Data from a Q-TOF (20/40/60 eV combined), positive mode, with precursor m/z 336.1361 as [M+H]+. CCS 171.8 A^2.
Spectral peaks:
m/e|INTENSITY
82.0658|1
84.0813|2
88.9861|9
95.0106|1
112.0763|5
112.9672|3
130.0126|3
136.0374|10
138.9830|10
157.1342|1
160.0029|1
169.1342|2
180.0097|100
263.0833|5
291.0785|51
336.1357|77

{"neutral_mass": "335.1279", "precursor_ion": "C14H21F3N3OS+", "fragments": "291.0785 C12H14F3N2OS+; 263.0833 C11H14F3N2S+; 180.0097 C6H5F3NS+; 112.0763 C6H10NO+", "neutral_losses": "C2H7N (dimethylamine or ethylamine) to 291.0785", "formula": "C14H20F3N3OS", "rdbe": "5", "groups": "amide, tertiary amine, piperidine, thiazole, trifluoromethyl", "smiles": "c1(C(F)(F)F)nc(C)sc1CN1CCC(C(=O)NCC)CC1"}
